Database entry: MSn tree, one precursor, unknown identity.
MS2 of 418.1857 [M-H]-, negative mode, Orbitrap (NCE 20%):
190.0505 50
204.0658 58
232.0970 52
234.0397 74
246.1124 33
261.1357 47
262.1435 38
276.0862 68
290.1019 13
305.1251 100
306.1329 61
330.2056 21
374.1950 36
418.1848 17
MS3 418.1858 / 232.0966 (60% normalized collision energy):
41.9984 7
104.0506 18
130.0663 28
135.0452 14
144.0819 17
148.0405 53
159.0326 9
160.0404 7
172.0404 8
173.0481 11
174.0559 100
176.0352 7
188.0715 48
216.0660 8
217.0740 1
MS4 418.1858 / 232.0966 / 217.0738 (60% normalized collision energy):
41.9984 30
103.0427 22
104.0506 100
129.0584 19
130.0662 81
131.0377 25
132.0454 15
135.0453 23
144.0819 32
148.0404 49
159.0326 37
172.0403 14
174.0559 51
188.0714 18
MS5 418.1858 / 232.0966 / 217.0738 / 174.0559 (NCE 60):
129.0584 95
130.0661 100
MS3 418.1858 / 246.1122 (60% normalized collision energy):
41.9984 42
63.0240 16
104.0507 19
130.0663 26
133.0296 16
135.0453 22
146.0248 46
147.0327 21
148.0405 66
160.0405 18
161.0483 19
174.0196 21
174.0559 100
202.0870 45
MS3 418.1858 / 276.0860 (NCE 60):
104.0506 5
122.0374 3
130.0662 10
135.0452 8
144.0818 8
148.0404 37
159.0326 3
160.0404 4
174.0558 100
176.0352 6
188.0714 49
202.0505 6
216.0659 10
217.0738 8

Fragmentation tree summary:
C22H28NO7-, minus C8H12O4 gives C14H16NO3-
C22H28NO7-, minus C8H14O2 gives C14H14NO5-
Provide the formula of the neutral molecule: C22H29NO7
Propose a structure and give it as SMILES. CCC(C)C(C(=O)O)N1Cc2c(OCC=C(C)C)c(C)c(OC)c(C(=O)O)c2C1=O
